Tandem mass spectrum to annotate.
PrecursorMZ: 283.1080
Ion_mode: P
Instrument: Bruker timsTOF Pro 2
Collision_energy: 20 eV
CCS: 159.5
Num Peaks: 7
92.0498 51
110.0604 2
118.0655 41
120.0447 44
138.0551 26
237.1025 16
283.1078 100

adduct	[M+H]+
formula	C16H14N2O3
groups	carboxylic acid; amide; benzene ring; pyridine
smiles	Cc1cccc(C(=O)N2CC(C(=O)O)c3ccccc32)n1
